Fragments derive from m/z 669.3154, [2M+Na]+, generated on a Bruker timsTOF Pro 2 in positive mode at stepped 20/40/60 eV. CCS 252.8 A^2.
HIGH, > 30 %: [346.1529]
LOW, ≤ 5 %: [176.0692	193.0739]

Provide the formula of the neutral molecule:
C19H21N3O2
Elemental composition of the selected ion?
C38H42N6NaO4+
Tentative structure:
CC(=O)N1CCCC(C(=O)Nc2ncccc2-c2ccccc2)C1
